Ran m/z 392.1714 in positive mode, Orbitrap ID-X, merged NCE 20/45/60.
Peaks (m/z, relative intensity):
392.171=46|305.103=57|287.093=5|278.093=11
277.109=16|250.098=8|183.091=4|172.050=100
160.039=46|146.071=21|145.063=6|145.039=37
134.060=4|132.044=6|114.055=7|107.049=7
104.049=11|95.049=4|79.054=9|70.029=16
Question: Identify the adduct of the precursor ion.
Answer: [M+H]+
Question: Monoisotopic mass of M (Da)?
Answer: 391.1644
Question: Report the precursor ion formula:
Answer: C21H22N5O3+
Question: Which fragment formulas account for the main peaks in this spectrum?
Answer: 305.103 C17H13N4O2+; 172.050 C9H6N3O+; 160.039 C9H6NO2+; 146.071 C8H8N3+; 145.039 C8H5N2O+
Question: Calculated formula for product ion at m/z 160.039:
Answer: C9H6NO2+
Question: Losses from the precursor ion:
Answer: C4H9NO (morpholine) to 305.103
Question: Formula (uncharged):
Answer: C21H21N5O3
Question: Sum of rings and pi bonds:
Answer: 14
Question: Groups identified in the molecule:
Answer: amide, benzene ring, morpholine
Question: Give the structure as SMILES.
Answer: c1cc(NC(=O)c2ccc(-n3cnnc3)cc2)c(C)c(C(=O)N2CCOCC2)c1
